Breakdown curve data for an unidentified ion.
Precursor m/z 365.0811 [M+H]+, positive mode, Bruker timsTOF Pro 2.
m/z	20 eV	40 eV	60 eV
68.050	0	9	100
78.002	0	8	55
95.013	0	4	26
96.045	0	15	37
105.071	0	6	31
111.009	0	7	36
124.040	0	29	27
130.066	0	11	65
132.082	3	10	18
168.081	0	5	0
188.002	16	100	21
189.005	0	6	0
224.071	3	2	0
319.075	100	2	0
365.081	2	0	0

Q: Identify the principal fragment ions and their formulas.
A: 319.075 C15H15N2O4S+; 188.002 C6H6NO4S+; 132.082 C9H10N+; 130.066 C9H8N+; 124.040 C6H6NO2+; 111.009 C5H3O3+; 105.071 C8H9+; 96.045 C5H6NO+
Q: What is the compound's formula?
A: C16H16N2O6S
Q: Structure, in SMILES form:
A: CNS(=O)(=O)c1ccc(C(=O)N2Cc3ccccc3CC2C(=O)O)o1
